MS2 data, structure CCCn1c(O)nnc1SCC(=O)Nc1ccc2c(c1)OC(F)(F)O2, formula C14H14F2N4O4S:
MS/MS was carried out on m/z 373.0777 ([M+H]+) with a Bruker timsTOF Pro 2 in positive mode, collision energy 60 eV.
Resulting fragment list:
dominant [above 30% of base peak]: 111.997 [C3H2N3S+] 130.007 [C3H4N3OS+]
intermediate [5-30%]: 71.024 84.986 86.035 [C2H4N3O+] 92.050 [C6H6N+] 100.980 [C2HN2OS+] 120.045 [C7H6NO+] 158.002 [C4H4N3O2S+] 184.021 [C8H4F2NO2+] 186.037 [C8H6F2NO2+] 197.028
Collision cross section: 187.6
